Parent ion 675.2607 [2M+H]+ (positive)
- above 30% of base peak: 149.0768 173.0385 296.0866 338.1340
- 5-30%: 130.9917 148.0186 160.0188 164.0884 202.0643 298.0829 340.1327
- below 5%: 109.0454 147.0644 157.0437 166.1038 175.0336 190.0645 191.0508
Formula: C16H20FN3O2S
Smiles: CC(C)n1cnc(S(=O)(=O)N2CCC(c3cccc(F)c3)C2)c1
Instrument: Bruker timsTOF Pro 2
Collision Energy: 60 eV
Ccs: 242.0
